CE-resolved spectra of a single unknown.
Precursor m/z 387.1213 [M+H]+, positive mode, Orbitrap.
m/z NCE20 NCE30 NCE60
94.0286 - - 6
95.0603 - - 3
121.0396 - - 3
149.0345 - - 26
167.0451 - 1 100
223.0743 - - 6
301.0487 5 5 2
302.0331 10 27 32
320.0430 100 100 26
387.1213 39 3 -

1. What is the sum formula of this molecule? C19H19ClN4O3
2. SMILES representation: Cn1cc(C(=O)NC2CCCC2)c2[nH]c(=O)n(-c3ccc(Cl)cc3)c(=O)c21
